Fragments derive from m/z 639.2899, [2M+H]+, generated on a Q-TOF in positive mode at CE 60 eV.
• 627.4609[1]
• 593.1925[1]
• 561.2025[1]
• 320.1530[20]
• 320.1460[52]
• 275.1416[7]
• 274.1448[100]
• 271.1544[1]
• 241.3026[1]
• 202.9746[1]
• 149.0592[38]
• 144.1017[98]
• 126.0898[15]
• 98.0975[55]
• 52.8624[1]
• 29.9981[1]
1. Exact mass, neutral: 319.1420
2. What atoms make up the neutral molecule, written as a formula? C17H21NO5
3. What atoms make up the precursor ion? C34H43N2O10+
4. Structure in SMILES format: CC1(C(=O)O)CCCN(C(=O)Cc2ccc3c(c2)OCCO3)C1
5. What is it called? 1-[2-(2,3-dihydro-1,4-benzodioxin-6-yl)acetyl]-3-methylpiperidine-3-carboxylic acid
